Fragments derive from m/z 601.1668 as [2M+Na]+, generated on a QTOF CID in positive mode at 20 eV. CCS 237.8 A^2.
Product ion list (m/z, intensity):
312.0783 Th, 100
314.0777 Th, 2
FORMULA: C14H15N3O2S
RDBE: 9
